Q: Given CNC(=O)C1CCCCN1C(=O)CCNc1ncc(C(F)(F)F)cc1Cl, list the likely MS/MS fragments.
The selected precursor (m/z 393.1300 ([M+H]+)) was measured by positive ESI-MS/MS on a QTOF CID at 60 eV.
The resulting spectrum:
84.0809:100 138.0920:30 146.0217:3 173.0329:3 179.9832:6 181.9984:3 209.0095:94
